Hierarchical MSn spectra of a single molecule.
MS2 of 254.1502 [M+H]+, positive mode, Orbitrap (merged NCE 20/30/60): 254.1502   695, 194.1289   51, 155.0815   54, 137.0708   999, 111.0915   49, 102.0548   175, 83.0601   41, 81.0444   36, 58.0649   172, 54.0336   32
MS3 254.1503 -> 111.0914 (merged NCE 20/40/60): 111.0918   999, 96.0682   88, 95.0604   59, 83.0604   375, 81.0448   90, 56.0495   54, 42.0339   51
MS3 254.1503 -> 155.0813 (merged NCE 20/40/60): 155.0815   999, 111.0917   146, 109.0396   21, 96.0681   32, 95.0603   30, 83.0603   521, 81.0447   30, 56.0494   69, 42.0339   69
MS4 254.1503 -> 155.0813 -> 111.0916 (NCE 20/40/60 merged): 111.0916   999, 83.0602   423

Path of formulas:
C12H20N3O3+ -(C6H9NO3)-> C6H11N2+
Identify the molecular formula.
C12H19N3O3
Annotated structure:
CCc1cc(C(=O)N(CC)CCC(=O)O)n(C)n1
